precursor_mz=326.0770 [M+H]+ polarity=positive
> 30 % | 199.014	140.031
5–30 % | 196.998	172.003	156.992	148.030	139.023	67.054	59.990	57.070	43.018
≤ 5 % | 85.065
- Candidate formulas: C14H13F2N3O2S (+0.2 ppm), C15H17FNO2PS (-1.4 ppm), C8H19Cl2F2N5S (-2.8 ppm), C13H12FN3O6 (-4.0 ppm), C17H7N7O (-4.6 ppm); 36 CHNOPSFCl formulas within 5 ppm
- Formula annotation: C14H13F2N3O2S
- Exercise: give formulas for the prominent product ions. 199.014 C8H5F2N2S+; 196.998 C8H3F2N2S+; 67.054 C5H7+; 57.070 C4H9+; 43.018 C2H3O+
- In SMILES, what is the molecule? O=C(NCC1CCCO1)c1nnc(-c2c(F)cccc2F)s1
- MS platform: Orbitrap ID-X
- CE: 60% (normalized)
